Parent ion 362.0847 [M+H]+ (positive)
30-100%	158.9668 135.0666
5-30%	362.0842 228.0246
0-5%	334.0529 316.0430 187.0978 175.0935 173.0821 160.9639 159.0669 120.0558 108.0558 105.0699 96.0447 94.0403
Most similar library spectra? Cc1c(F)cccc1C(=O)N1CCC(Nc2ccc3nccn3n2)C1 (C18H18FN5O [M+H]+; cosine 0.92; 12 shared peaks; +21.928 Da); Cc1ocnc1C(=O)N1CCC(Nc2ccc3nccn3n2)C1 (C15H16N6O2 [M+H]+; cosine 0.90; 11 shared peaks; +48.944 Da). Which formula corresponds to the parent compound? C16H16ClN5OS. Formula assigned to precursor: C16H17ClN5OS+. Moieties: amide, pyrrolidine, thiophene, imidazole, aryl chloride. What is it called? 1-(3-chloro-4-methylthiophene-2-carbonyl)-N-{imidazo[1,2-b]pyridazin-6-yl}pyrrolidin-3-amine. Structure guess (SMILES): Cc1csc(C(=O)N2CCC(Nc3ccc4nccn4n3)C2)c1Cl. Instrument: Bruker timsTOF Pro 2. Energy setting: 40 eV. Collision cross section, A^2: 186.1.
